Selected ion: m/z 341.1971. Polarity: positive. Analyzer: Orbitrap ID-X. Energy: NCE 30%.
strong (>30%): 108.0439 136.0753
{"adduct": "[M+H]+", "neutral_mass": "340.1899", "formula": "C19H24N4O2", "fragments": "136.0753 C8H10NO+, 108.0439 C6H6NO+", "smiles": "CCOc1ccc(CN2CCN(C(=O)Cc3cccnc3)CC2)cn1", "name": "1-{4-[(6-ETHOXYPYRIDIN-3-YL)METHYL]PIPERAZIN-1-YL}-2-(PYRIDIN-3-YL)ETHAN-1-ONE"}
